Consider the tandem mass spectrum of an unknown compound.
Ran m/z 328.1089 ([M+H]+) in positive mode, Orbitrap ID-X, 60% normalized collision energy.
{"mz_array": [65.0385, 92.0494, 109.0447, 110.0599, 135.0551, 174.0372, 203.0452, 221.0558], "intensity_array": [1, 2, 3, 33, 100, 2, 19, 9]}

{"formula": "C17H14FN3O3", "smiles": "Fc1ccc(CNC(=O)c2c(O)nc3c(C)cccn3c2=O)cc1"}
